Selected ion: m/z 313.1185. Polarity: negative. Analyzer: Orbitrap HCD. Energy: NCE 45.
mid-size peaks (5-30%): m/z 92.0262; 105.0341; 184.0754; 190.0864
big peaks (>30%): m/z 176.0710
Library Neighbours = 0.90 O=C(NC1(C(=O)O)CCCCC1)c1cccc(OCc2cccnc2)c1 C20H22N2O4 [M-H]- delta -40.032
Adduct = [M-H]-
Neutral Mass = 314.1267
Formula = C17H18N2O4
Name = 2-methyl-2-({3-[(pyridin-3-yl)methoxy]phenyl}formamido)propanoic acid
Smiles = O(Cc1cccnc1)c1cccc(C(=O)NC(C)(C)C(=O)O)c1
